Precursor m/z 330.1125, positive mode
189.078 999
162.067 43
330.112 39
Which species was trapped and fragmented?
[M+H]+
What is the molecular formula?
C16H16ClN5O
Top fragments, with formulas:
189.078 C9H9N4O+
Assigned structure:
Cc1nn(C)c(-n2cccn2)c1C(=O)NCc1ccccc1Cl
Q: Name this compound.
N-[(2-chlorophenyl)methyl]-2',5'-dimethyl-2'H-[1,3'-bipyrazole]-4'-carboxamide
Instrument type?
Bruker timsTOF Pro 2
Collision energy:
stepped 20/40/60 eV
CCS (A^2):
173.2
